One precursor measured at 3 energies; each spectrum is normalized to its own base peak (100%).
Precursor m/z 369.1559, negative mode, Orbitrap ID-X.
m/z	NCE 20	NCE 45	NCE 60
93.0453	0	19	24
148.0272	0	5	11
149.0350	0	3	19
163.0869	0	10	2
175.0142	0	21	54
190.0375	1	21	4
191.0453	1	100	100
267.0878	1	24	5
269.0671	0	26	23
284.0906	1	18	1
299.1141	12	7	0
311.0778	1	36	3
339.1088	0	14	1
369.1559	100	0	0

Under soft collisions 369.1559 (C19H21N4O4-) leads; under hard collisions 191.0453 (C9H7N2O3-) leads.
{"adduct": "[M-H]-", "fragments": "339.1088 C17H15N4O4-, 311.0778 C15H11N4O4-, 299.1141 C15H15N4O3-, 267.0878 C14H11N4O2-, 191.0453 C9H7N2O3-, 190.0375 C9H6N2O3-, 163.0869 C9H11N2O-, 149.0350 C7H5N2O2-", "formula": "C19H22N4O4", "smiles": "C(=O)(Nc1cc(C(=O)Nc2cc(NC(C)=O)ccc2OC)ccn1)C(C)C"}
